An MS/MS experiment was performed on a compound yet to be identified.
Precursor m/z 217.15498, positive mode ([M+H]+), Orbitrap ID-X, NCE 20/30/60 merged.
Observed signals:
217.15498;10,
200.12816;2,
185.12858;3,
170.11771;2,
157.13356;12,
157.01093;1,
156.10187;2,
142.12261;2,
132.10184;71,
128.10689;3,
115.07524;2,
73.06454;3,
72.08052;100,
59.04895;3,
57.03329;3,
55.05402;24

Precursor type [M+H]+; M(neutral) = 217.15498 - 1.0073 = 216.1477 Da.
Just C10H20N2O3 matches inside 5 ppm; mass error +1.4 ppm, RDBE 2.
My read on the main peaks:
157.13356 C8H17N2O+, loss of C2H4O2
132.10184 C6H14NO2+, loss of C4H7NO
128.10689 C7H14NO+, loss of C3H7NO2
72.08052 C4H10N+, loss of C6H11NO3; valine immonium
57.03329 C3H5O+, loss of C7H16N2O2
55.05402 C4H7+, loss of C6H14N2O3
Taken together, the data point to COC(=O)C(NC(=O)C(C)CN)C(C)C (C10H20N2O3).
Caveat: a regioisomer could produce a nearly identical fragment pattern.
